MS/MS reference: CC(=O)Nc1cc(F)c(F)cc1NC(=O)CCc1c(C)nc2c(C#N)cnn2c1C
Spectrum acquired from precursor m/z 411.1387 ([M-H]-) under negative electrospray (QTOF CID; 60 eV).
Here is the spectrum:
strong (>30%): 143.043 [C6H5F2N2-]
medium (5-30%): 167.044 [C8H5F2N2-] 183.068 [C10H7N4-]
weak (<5%): 90.011 107.037 142.035 [C6H4F2N2-] 171.068 [C9H7N4-] 223.063 [C12H7N4O-] 225.077 [C12H9N4O-]
Collision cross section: 195.5
